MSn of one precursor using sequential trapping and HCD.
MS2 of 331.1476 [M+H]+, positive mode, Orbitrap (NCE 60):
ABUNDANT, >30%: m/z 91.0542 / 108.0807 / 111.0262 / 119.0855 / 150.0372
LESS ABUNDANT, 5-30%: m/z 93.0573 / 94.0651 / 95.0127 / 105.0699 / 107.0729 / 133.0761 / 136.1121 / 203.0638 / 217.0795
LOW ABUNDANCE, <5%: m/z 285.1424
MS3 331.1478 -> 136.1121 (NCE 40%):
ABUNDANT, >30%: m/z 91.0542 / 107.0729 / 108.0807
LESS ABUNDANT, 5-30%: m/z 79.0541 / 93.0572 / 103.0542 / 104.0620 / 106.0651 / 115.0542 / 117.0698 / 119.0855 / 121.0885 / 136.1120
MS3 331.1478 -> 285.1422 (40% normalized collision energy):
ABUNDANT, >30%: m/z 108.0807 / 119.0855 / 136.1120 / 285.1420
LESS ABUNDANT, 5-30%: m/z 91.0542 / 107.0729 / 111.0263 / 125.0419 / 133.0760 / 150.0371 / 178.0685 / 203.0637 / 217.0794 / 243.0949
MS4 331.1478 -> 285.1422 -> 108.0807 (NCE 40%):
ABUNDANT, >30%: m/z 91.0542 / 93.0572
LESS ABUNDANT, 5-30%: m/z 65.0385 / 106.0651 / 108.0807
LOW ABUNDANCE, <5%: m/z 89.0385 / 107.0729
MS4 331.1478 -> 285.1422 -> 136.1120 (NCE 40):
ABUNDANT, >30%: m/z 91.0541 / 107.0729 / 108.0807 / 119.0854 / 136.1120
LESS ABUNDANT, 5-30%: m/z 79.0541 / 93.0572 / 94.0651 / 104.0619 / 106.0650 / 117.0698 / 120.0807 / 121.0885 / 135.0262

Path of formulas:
C18H23N2O2S+ -(CH2O2)-> C17H21N2S+ -(C10H11NS)-> C7H10N+
{"formula": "C18H22N2O2S", "class": "Benzene and substituted derivatives / Aniline and substituted anilines", "smiles": "CCCC1CC(C)(c2csc(Nc3ccc(C)cc3)n2)OC1=O", "name": "5-Methyl-3-propyl-5-(2-p-tolylamino-thiazol-4-yl)-dihydro-furan-2-one"}
